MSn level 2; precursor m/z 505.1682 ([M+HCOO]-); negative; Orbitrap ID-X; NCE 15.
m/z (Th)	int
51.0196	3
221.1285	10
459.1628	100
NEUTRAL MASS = 460.1700
CANDIDATE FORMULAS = C23H29ClN4O2S (0.0 ppm), C16H28F3N4O6P (+0.3 ppm), C12H27F2N10O3PS (+1.3 ppm), C13H30ClFN10OS2 (-3.9 ppm), C24H24N6O2S (+4.0 ppm); 132 CHNOPSFCl formulas within 5 ppm
FORMULA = C23H29ClN4O2S
FRAGMENTS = 459.1628 C23H28ClN4O2S-, 221.1285 C12H17N2O2-
GROUPS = amide; pyridine; thiophene; aryl chloride
SMILES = Cc1ncc(Cl)cc1NCc1ccc(C(=O)NC(CC2CCCC2)C(=O)NC2CC2)s1
